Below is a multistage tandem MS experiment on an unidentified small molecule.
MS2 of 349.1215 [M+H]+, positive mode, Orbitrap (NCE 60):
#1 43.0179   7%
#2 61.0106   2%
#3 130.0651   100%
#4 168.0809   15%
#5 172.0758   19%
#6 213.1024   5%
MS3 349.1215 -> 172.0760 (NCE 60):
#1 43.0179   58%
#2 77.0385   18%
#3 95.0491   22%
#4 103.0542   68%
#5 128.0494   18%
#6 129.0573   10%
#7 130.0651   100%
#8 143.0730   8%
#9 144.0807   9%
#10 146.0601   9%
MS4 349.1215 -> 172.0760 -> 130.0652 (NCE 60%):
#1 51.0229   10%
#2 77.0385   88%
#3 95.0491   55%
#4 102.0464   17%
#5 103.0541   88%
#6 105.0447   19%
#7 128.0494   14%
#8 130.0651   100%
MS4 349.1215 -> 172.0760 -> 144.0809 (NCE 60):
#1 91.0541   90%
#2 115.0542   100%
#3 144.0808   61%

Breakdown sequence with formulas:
C17H21N2O4S+ -(C6H11NO3S)-> C11H10NO+ -(C2H2O)-> C9H8N+
C17H21N2O4S+ -(C6H11NO3S)-> C11H10NO+ -(CO)-> C10H10N+
{"formula": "C17H20N2O4S", "name": "EiM08-11071", "smiles": "N(C(=O)Cn1cc(C(C)=O)c2ccccc21)C(CCSC)C(=O)O"}
